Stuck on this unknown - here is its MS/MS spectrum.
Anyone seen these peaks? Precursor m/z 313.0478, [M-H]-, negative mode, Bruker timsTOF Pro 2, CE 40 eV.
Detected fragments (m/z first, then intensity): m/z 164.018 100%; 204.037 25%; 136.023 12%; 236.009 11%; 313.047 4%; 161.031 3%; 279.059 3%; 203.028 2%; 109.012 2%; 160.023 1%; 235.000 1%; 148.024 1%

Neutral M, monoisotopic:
314.0548
What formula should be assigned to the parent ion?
C16H13N2OS2-
Annotate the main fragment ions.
236.009 C10H8N2OS2-, 204.037 C10H8N2OS-
Calculated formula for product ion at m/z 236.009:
C10H8N2OS2-
Precursor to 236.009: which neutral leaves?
C6H5
Molecular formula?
C16H14N2OS2
Compute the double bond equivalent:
11
Key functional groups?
thioether, benzene ring, thiophene, pyrimidine
Compound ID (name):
10-[(phenylsulfanyl)methyl]-7-thia-9,11-diazatricyclo[6.4.0.0,2,6]dodeca-1(8),2(6),9-trien-12-one
Can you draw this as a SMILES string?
O=c1[nH]c(CSc2ccccc2)nc2sc3c(c12)CCC3
